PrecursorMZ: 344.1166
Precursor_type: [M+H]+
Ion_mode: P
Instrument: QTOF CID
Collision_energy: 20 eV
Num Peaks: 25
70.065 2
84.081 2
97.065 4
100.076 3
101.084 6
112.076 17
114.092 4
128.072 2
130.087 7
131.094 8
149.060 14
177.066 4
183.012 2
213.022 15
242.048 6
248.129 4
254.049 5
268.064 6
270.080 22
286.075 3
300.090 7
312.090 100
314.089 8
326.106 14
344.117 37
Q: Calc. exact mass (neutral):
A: 343.1090
Q: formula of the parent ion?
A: C15H22NO6S+
Q: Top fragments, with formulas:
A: 326.106 C15H20NO5S+; 312.090 C14H18NO5S+; 270.080 C12H16NO4S+; 213.022 C9H9O4S+; 149.060 C9H9O2+; 131.094 C6H13NO2+; 130.087 C6H12NO2+; 112.076 C6H10NO+
Q: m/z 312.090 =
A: C14H18NO5S+
Q: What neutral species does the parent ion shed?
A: H2O (water) to 326.106, CH4O (methanol) to 312.090
Q: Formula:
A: C15H21NO6S
Q: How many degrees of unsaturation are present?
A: 6
Q: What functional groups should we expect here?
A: ester; alcohol; methoxy; sulfonamide; benzene ring; morpholine
Q: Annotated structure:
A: O(C)C(=O)c1ccc(C)c(S(=O)(=O)N2CC(CO)OCC2C)c1
